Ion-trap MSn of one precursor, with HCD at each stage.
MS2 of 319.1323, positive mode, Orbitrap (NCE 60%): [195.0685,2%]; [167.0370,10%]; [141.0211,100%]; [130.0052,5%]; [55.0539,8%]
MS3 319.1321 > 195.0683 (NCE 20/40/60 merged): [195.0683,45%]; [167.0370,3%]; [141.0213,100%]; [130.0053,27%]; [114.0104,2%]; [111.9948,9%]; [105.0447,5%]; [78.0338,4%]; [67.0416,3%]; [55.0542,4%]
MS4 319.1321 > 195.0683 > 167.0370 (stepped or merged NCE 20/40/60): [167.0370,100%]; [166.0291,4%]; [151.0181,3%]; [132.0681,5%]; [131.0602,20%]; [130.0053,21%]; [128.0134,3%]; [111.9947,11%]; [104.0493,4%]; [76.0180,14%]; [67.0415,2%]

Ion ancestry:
C16H20ClN4O+ -(C6H8N2O)-> C10H12ClN2+ -(C2H4)-> C8H8ClN2+
1. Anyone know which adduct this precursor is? [M+H]+
2. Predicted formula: C16H19ClN4O
3. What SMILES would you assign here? CCc1cnc(OC2CCN(c3ncccc3Cl)CC2)nc1
